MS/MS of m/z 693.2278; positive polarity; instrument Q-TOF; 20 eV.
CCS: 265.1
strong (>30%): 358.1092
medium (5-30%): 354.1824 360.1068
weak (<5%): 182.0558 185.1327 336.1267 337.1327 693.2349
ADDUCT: [2M+Na]+
NEUTRAL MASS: 335.1191
FORMULA: C17H21NO4S
FRAGMENTS: 358.1092 C17H21NNaO4S+
SMILES: COc1ccc(S(=O)(=O)NC2CCCCC2O)c2ccccc12
NAME: N-[(1S,2S)-2-hydroxycyclohexyl]-4-methoxynaphthalene-1-sulfonamide
